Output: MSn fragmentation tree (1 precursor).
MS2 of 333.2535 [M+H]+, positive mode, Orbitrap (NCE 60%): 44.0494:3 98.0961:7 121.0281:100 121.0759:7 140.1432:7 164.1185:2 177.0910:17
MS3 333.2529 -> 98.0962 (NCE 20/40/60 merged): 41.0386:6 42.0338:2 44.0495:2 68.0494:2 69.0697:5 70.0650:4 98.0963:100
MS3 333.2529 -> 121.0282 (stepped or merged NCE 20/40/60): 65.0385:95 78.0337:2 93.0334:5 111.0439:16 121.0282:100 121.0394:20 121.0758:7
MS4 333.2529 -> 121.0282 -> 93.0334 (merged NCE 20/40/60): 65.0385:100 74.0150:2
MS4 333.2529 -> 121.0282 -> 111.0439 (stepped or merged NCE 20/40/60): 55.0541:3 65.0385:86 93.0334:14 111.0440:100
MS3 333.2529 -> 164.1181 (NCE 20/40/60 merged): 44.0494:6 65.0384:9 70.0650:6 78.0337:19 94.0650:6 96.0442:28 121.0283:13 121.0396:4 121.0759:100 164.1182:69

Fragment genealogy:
C20H33N2O2+ -(C14H21NO2)-> C6H12N+
C20H33N2O2+ -(C13H28N2)-> C7H5O2+ -(CO)-> C6H5O+
formula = C20H32N2O2
smiles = CCCCOc1ccc(C(=O)NCC2CCN(C(C)C)CC2)cc1
